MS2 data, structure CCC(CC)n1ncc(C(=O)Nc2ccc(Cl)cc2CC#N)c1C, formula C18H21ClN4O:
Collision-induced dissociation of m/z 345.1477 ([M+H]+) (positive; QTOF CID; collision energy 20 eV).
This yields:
83.0610	2
109.0400	76
167.0374	99
179.1186	16
275.0699	87
345.1482	100
Ion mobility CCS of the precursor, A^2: 185.2
